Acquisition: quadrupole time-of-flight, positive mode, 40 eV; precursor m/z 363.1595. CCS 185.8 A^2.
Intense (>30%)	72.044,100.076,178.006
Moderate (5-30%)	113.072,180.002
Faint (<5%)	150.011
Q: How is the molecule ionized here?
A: [M+H]+
Q: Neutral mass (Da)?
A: 362.1510
Q: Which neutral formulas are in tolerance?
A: C14H24FN4O4P (+0.8 ppm), C10H28Cl2N8S (-3.4 ppm), C18H23ClN4O2 (+3.5 ppm), C12H23F4N4O2P (+7.6 ppm), C11H28ClFN6S2 (+9.1 ppm); 84 CHNOPSFCl formulas within 10 ppm
Q: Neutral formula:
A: C18H23ClN4O2
Q: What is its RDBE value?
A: 9
Q: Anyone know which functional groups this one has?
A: amide, urea, benzene ring, indole, piperazine, aryl chloride
Q: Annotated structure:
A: CCN(CC)C(=O)N1CCN(C(=O)c2cc3cc(Cl)ccc3[nH]2)CC1
